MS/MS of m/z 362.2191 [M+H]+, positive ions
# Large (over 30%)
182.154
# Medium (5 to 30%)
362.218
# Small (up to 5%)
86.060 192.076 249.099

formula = C18H27N5O3
precursor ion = C18H28N5O3+
groups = amide; imidazole; pyrimidine
smiles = Cn1c(=O)c2c(ncn2CCCC(=O)NC2CCCCCC2)n(C)c1=O
instrument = Bruker timsTOF Pro 2
collision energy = 20 eV
ccs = 192.8
